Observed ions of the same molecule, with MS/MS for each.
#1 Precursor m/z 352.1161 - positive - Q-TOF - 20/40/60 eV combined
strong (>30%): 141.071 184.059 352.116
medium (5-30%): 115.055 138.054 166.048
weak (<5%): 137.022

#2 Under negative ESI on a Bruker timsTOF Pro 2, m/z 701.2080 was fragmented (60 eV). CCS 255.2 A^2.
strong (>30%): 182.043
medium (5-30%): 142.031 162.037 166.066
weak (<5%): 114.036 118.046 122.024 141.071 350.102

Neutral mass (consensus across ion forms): 351.1088 from 352.1161 as [M+H]+, 351.1076 from 701.2080 as [2M-H]-
FORMULA: C18H16F3NO3
FRAGMENTS: from the [2M-H]- precursor, 182.043 C6H7F3NO2-, 166.066 C12H8N-, 162.037 C6H6F2NO2-, 142.031 C6H5FNO2-, 141.071 C11H9-
SMILES: O=C(O)C1CN(C(=O)Cc2ccc3ccccc3c2)CC1C(F)(F)F
